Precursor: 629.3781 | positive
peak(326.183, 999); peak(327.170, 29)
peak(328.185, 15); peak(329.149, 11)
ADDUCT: [2M+Na]+
NEUTRAL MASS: 303.1947
FORMULA: C17H25N3O2
INSTRUMENT: Bruker timsTOF Pro 2
COLLISION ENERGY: 20 eV
CCS: 252.0
